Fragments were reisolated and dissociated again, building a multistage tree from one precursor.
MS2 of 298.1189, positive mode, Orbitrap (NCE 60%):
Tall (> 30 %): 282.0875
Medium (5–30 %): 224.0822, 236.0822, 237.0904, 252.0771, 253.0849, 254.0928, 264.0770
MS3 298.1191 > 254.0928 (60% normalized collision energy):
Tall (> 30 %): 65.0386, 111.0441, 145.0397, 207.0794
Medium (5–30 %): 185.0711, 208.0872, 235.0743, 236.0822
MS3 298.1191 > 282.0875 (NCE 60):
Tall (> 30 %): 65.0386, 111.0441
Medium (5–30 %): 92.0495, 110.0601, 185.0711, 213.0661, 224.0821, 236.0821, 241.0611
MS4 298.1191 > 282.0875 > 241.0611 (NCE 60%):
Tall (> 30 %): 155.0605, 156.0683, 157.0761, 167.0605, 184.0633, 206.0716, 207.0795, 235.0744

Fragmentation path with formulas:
C16H16N3O3+ -(C2H4O)-> C14H12N3O2+
C16H16N3O3+ -(CH4)-> C15H12N3O3+ -(C2H3N)-> C13H9N2O3+
{"adduct": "[M+H]+", "formula": "C16H15N3O3", "class": "Diazanaphthalenes / Benzodiazines", "name": "whi-p180", "smiles": "COc1cc2ncnc(Nc3cccc(O)c3)c2cc1OC"}
